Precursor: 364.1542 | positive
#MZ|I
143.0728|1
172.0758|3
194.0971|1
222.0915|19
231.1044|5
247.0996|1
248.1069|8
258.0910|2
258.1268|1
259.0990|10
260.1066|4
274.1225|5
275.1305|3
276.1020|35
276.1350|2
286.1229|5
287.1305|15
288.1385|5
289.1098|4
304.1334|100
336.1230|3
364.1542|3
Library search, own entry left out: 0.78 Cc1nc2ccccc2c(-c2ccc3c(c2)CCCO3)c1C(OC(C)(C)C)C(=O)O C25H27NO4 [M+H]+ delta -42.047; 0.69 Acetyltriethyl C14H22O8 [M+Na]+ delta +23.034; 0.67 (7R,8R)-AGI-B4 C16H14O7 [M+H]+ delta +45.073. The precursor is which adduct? [M+H]+. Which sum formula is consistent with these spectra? C22H21NO4. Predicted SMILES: COC(=O)C(O)c1c(C)nc2ccccc2c1-c1ccc2c(c1)CCCO2. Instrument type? Orbitrap ID-X. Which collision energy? NCE 60.
